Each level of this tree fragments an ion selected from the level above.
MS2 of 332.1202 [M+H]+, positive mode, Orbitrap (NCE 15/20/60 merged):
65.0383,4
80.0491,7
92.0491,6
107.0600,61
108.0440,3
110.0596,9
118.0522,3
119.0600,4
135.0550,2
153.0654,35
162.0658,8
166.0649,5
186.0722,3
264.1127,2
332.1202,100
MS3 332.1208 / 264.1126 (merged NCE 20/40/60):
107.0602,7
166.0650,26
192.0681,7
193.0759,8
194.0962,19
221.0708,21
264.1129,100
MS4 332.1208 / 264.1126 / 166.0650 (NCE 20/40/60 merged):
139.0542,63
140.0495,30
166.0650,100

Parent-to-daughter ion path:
C17H16F2N3O2+, minus CH2F2O gives C16H14N3O+
Candidate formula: C17H15F2N3O2
Connectivity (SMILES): CC(NC(=O)c1ccc2cncn2c1)c1cccc(OC(F)F)c1
